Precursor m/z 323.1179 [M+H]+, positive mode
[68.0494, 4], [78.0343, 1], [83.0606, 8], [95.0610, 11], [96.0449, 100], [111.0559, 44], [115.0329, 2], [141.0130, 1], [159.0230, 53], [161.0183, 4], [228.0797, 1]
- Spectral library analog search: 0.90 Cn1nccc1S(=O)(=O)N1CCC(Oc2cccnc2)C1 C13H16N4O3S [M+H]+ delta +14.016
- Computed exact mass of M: 322.1100
- Best-fit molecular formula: C14H18N4O3S
- Structure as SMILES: Cc1cnn(C)c1S(=O)(=O)N1CCC(Oc2ccncc2)C1
- Which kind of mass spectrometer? Bruker timsTOF Pro 2
- Energy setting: 40 eV
- CCS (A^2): 174.0
